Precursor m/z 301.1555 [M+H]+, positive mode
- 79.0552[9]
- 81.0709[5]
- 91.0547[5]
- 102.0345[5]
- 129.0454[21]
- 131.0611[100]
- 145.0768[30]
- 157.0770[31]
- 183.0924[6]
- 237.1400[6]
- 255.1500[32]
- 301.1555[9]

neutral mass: 300.1474
formula: C17H20N2O3
precursor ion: C17H21N2O3+
smiles: N#Cc1ccc(N2CCC(C3CCC(C(=O)O)O3)CC2)cc1
instrument: Bruker timsTOF Pro 2
collision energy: 40 eV
ccs: 170.2
